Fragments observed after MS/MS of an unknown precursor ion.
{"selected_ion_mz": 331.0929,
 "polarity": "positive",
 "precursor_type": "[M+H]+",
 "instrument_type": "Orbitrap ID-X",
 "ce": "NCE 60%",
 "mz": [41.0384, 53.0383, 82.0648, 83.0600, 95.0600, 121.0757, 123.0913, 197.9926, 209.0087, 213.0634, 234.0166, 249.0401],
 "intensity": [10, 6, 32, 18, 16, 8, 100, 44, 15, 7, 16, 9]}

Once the [M+H]+ adduct is accounted for, M = 331.0929 - 1.0073 = 330.0856 Da.
Mass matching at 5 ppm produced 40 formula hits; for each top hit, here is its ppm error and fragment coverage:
C14H14ClF3N4 -0.9 ppm, 100%
C17H18N2OS2 -1.3 ppm, 100%
C13H15FN2O7 -2.1 ppm, 100%
C9H20ClFN6S2 -2.2 ppm, 97%
C14H19FN2O2S2 -4.8 ppm, 100%
C14H14ClF3N4 and C17H18N2OS2 tie on the fragments. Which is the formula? C14H14ClF3N4 (-0.9 ppm, RDBE 8).
Peak-by-peak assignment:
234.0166 C9H6ClF3N2+, loss of C5H9N2
209.0087 C7H5ClF3N2+, loss of C7H10N2
197.9926 C9H3ClF2N+, loss of C5H12FN3
123.0913 C7H11N2+, loss of C7H4ClF3N2
95.0600 C5H7N2+, loss of C9H8ClF3N2
83.0600 C4H7N2+, loss of C10H8ClF3N2
41.0384 C3H5+, loss of C11H10ClF3N4
Portions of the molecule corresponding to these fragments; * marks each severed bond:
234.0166 *C1CN(c2ncc(C(F)(F)F)cc2Cl)C1
95.0600 *Cn1ccnc1C
83.0600 *n1ccnc1C
Pretty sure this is C1C(Cn2ccnc2C)CN1c1ncc(C(F)(F)F)cc1Cl - formula checks out as C14H14ClF3N4.
